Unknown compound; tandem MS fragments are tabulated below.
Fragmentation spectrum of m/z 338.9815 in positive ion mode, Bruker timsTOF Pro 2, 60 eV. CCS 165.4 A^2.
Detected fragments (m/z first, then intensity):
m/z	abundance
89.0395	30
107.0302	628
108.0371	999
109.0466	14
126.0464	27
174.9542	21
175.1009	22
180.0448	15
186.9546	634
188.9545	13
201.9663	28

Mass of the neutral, [M+H]+ basis: 338.9815 - 1.0073 = 337.9742 Da
Allowing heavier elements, C10H12BrFN2O3S fits at +1.8 ppm (RDBE 5).
Consistent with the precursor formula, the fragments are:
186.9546 C7H5BrF+, loss of C3H8N2O3S
108.0371 C7H5F+, loss of C3H8BrN2O3S
107.0302 C7H4F+, loss of C3H9BrN2O3S
Portions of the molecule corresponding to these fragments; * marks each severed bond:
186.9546 *c1cc(Br)c(F)cc1C
108.0371 *c1cc(*)c(F)cc1C
107.0302 *c1cc(*)c(F)cc1C
Answer: C10H12BrFN2O3S, NC(=O)C(C)NS(=O)(=O)c1cc(Br)c(F)cc1C
